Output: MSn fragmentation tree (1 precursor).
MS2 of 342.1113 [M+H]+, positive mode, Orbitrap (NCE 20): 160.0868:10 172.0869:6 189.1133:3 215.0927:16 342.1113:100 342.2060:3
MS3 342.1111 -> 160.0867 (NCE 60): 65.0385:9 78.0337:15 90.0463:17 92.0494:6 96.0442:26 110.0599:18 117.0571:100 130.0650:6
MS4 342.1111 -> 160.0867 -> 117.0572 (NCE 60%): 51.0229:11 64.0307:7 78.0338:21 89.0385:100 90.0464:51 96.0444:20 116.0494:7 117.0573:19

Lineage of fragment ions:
C17H17ClN5O+ -(C8H7ClN2O)-> C9H10N3+ -(CH3N2)-> C8H7N+
Q: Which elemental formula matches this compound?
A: C17H16ClN5O
Q: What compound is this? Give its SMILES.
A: Cn1nc(-c2ccccn2)cc1CNC(=O)Nc1ccccc1Cl
